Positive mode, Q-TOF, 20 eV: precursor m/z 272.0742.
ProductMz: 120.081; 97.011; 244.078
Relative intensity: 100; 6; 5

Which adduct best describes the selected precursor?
[M+H-NH3]+
Exact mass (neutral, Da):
288.0932
Formulas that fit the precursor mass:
C15H16N2O2S (+0.8 ppm), C23H12 (-1.5 ppm), C12H20ClF3S (+2.9 ppm), C12H15ClF2N4 (-6.4 ppm); 44 CHNOPSFCl formulas within 10 ppm
What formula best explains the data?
C15H16N2O2S
Q: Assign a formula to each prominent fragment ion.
244.078 C14H14NOS+; 120.081 C8H10N+; 97.011 C5H5S+
Structure, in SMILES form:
c1ccccc1C(C)(NC(=O)Cc1cccs1)C(N)=O
